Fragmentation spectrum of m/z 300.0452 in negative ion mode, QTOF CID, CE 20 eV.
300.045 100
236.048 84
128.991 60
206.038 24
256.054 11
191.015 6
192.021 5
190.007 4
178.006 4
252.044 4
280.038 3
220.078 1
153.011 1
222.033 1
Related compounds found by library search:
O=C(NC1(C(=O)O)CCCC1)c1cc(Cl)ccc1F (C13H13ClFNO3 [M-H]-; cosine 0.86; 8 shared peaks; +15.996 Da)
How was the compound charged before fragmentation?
[M-H]-
Anyone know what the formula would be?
C13H13ClFNO4
Best-matching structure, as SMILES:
O=C(NC1(C(=O)O)CCOCC1)c1cc(Cl)ccc1F
